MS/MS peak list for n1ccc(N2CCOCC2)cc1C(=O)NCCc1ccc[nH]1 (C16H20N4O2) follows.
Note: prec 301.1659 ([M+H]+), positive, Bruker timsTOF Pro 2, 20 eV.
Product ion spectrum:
208.1087 100 C10H14N3O2+
301.1665 88 C16H21N4O2+
94.0657 21 C6H8N+
220.1080 13 C11H14N3O2+
283.1559 11 C16H19N4O+
163.0873 4 C9H11N2O+
191.0811 2 C10H11N2O2+
CCS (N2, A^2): 170.5
